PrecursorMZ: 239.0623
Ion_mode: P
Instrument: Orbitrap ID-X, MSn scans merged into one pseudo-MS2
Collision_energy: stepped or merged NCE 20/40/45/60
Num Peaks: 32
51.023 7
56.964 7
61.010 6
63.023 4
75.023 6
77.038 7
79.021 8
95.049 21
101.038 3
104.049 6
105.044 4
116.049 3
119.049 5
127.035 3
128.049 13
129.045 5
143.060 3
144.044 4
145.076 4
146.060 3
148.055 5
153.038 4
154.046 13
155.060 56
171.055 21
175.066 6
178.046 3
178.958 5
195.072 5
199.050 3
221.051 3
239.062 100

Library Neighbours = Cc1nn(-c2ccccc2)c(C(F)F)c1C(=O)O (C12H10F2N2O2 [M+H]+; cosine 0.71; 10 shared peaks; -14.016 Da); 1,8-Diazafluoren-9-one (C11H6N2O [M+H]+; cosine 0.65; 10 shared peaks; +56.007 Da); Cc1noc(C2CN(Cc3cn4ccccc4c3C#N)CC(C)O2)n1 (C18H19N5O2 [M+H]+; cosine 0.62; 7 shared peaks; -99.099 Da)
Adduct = [M+H]+
Formula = C11H8F2N2O2
Fragments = 195.072 C10H9F2N2+; 175.066 C10H8FN2+; 171.055 C10H7N2O+; 155.060 C10H7N2+; 145.076 C9H9N2+; 128.049 C9H6N+; 77.038 C6H5+; 75.023 C6H3+
Smiles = O=C(O)c1cnn(-c2ccccc2)c1C(F)F
